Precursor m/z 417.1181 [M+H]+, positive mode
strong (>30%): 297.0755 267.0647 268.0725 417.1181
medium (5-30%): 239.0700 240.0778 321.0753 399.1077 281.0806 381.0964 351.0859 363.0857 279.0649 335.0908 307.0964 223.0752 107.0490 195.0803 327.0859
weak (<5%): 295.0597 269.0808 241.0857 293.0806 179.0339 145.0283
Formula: C21H20O9
Rdbe: 12
Class: Phenylpropanoids and polyketides > Isoflavonoids > Isoflavonoid C-glycosides
Np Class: Shikimates and Phenylpropanoids; Isoflavonoids; Isoflavones
Smiles: O=c1c(-c2ccc(O)cc2)coc2c(C3OC(CO)C(O)C(O)C3O)c(O)ccc12
Name: Puerarin
Main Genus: Pueraria
Instrument: Orbitrap ID-X
Collision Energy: NCE 20/30/60 merged
